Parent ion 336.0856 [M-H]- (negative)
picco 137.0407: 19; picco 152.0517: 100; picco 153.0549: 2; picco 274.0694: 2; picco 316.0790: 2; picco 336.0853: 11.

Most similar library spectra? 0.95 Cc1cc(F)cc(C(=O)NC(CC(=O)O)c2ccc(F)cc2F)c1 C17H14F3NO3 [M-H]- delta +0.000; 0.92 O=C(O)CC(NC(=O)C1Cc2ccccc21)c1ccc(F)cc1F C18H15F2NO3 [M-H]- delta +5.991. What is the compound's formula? C17H14F3NO3. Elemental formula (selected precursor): C17H13F3NO3-. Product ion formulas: 152.0517 C8H7FNO-, 137.0407 C8H6FO-. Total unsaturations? 10. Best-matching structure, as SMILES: Cc1c(F)cccc1C(=O)NC(CC(=O)O)c1ccc(F)cc1F. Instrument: Bruker timsTOF Pro 2. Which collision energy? 20 eV. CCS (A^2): 177.4.
